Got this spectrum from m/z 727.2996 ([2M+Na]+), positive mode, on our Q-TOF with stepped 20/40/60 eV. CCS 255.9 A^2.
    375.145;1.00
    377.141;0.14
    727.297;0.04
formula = C18H25ClN2O3
